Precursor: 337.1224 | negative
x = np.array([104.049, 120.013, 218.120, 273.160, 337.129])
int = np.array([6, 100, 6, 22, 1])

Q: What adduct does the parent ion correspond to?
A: [M-H]-
Q: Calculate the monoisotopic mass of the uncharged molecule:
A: 338.1300
Q: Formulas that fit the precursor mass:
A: C16H22N2O4S (-1.0 ppm), C10H21F3N2O7 (-1.2 ppm), C21H19FO3 (-6.3 ppm), C17H20F2N2OS (+9.6 ppm); 67 CHNOPSFCl formulas within 10 ppm
Q: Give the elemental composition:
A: C16H22N2O4S
Q: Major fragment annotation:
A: 218.120 C13H16NO2-, 120.013 C3H6NO2S-, 104.049 C7H6N-
Q: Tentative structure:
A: C=CCNS(=O)(=O)Cc1ccc(NC(=O)C2CCOCC2)cc1
Q: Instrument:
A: Bruker timsTOF Pro 2
Q: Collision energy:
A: 20/40/60 eV combined
Q: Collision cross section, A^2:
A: 206.4
